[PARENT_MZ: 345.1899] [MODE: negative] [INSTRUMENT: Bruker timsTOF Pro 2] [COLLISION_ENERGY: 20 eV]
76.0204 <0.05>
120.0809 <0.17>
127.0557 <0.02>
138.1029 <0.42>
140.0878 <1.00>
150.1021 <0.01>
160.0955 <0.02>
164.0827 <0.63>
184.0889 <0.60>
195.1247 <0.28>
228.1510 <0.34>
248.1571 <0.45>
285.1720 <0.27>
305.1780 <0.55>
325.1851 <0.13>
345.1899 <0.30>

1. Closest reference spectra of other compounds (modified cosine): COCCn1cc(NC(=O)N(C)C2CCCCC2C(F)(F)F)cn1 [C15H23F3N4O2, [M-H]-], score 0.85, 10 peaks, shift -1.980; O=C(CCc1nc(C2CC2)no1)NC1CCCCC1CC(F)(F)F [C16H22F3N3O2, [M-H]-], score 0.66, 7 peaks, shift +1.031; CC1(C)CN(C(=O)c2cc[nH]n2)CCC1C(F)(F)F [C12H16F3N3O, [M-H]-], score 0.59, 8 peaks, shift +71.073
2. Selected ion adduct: [M-H]-
3. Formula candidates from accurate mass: C16H25F3N4O (-2.5 ppm), C11H28F2N6O2S (+2.7 ppm), C16H31ClN4S (+4.0 ppm); 34 CHNOPSFCl formulas within 10 ppm
4. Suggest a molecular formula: C16H25F3N4O
5. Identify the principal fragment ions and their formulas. 325.1851 C16H23F2N4O-, 305.1780 C16H22FN4O-, 285.1720 C16H21N4O-, 195.1247 C9H15N4O-, 164.0827 C8H10N3O-, 140.0878 C8H11FN-, 138.1029 C7H12N3-, 120.0809 C8H10N-
6. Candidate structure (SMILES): CC(C)c1nn(C)cc1NC(=O)N(C)C1CCCCC1C(F)(F)F
